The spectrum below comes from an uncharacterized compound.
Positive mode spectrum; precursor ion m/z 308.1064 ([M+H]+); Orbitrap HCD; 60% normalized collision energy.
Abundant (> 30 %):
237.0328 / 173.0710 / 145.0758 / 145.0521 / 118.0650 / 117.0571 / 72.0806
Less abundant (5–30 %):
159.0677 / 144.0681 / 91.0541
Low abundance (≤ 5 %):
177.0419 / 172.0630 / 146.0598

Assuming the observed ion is [M+H]+, M is 308.1064 - 1.0073 = 307.0991 Da.
Formula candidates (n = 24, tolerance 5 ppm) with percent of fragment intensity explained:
C14H17N3O3S +0.2 ppm, 100%
C12H11F2N7O -0.6 ppm, 99%
C9H12F3N7O2 -4.3 ppm, 91%
The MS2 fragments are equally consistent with C14H17N3O3S and with C12H11F2N7O; C14H17N3O3S is the formula (+0.2 ppm, RDBE 8).
Fragments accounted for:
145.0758 C9H9N2+, loss of C5H9NO3S
145.0521 C9H7NO+, loss of C5H11N2O2S
118.0650 C8H8N+, loss of C6H10N2O3S
117.0571 C8H7N+, loss of C6H11N2O3S
72.0806 C4H10N+, loss of C10H8N2O3S
Product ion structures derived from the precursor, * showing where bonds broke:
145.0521 *c1ccc(-c2ccco2)nc1
72.0806 *N1CCCC1
Answer: C14H17N3O3S, c1(-c2ccc(CNS(=O)(=O)N3CCCC3)cn2)ccco1
